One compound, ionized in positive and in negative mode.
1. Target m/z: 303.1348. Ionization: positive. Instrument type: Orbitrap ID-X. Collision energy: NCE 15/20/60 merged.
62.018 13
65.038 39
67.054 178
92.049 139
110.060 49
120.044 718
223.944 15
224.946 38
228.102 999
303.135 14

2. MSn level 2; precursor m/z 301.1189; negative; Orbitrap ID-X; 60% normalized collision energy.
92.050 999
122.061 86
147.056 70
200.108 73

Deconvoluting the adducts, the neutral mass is 302.1275 from 303.1348 as [M+H]+, 302.1262 from 301.1189 as [M-H]-.
1. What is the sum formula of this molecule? C16H18N2O4
2. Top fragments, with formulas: from the [M+H]+ precursor, 228.102 C14H14NO2+; 120.044 C7H6NO+; 110.060 C6H8NO+; 92.049 C6H6N+; 67.054 C5H7+
3. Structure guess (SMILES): O=C(O)CNC(=O)c1ccc(NC(=O)CC2C=CCC2)cc1
